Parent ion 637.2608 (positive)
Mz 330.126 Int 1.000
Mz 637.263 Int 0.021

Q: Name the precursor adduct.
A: [2M+Na]+
Q: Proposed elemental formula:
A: C15H21N3O2S
Q: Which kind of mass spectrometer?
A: Bruker timsTOF Pro 2
Q: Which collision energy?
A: 20/40/60 eV combined
Q: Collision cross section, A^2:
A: 263.9
